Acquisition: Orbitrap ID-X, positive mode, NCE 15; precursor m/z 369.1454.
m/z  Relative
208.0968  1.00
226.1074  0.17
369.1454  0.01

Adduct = [M+H]+
Candidate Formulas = C14H26Cl2N4O3 (-0.2 ppm), C9H23ClF2N6O5 (-1.4 ppm), C20H20N2O5 (+2.4 ppm); 50 CHNOPSFCl formulas within 5 ppm
Formula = C20H20N2O5
Fragments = 208.0968 C11H14NO3+
Groups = amide, methoxy, benzene ring, pyridine
Smiles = COCCn1c(C)cc(C)c(C(=O)Nc2ccc3occc(=O)c3c2)c1=O
